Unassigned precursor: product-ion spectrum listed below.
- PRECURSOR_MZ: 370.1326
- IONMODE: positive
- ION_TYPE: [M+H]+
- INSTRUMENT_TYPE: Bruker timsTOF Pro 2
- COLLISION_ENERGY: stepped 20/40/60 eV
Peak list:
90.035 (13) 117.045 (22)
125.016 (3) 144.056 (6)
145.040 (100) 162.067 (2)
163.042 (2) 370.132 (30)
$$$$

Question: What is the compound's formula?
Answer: C20H20ClN3O2
Question: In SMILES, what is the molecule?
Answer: O=C(NCC1(c2ccc(Cl)cc2)CCOCC1)c1cccc2cn[nH]c12
